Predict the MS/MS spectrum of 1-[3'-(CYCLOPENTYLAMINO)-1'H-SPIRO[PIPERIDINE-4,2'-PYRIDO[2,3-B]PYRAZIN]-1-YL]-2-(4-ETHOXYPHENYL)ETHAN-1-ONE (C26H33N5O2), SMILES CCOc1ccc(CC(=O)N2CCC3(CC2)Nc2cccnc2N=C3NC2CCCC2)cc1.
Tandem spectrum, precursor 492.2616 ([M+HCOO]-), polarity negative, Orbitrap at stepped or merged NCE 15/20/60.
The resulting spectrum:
major [> 30 %] at m/z 199.0993,284.1885,446.2559.
moderate [5–30 %] at m/z 44.9978,170.0727,227.1308,239.1307.
minor [≤ 5 %] at m/z 41.9983,108.0568,201.1151.
